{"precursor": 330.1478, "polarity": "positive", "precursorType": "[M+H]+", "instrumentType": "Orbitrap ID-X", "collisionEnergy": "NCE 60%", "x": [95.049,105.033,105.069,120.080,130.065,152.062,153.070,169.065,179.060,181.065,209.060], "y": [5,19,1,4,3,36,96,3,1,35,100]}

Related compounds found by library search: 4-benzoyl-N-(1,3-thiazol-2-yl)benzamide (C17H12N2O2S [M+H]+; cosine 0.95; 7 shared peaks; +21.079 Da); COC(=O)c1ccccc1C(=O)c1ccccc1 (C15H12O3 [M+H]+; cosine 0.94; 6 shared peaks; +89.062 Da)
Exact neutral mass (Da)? 329.1416
Identify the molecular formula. C22H19NO2
Exercise: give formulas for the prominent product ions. 209.060 C14H9O2+, 181.065 C13H9O+, 153.070 C12H9+, 152.062 C12H8+, 130.065 C9H8N+, 120.080 C8H10N+, 105.033 C7H5O+
Which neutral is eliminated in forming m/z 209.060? C8H11N
Proposed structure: CCc1ccccc1NC(=O)c1ccc(C(=O)c2ccccc2)cc1
